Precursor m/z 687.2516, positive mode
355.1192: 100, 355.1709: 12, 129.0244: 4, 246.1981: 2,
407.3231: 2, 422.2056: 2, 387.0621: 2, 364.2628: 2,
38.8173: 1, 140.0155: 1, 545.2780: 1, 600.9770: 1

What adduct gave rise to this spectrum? [2M+Na]+. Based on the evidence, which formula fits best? C16H20N4O2S. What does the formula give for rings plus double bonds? 9. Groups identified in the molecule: amide; benzene ring. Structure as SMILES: CC(=O)NC(C)C(=O)Nc1nnc(C(C)(C)c2ccccc2)s1. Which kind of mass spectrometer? Bruker timsTOF Pro 2. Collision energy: 60 eV. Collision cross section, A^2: 244.5.
